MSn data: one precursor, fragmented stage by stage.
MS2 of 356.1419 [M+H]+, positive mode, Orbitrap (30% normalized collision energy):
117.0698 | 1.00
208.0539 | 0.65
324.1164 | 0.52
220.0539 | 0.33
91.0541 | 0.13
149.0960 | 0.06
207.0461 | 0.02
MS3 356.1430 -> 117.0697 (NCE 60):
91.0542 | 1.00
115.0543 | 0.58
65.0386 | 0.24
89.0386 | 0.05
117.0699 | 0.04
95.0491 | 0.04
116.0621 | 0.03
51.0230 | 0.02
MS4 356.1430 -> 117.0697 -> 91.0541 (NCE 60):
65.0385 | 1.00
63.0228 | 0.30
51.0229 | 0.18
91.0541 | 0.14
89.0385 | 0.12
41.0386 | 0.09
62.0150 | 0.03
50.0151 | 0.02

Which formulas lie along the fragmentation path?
C19H22N3O2S+ -(C10H13N3O2S)-> C9H9+ -(C2H2)-> C7H7+
Suggest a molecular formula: C19H21N3O2S. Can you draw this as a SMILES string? COC(CSc1n[nH]c(-c2ccc(OC)cc2)n1)Cc1ccccc1.
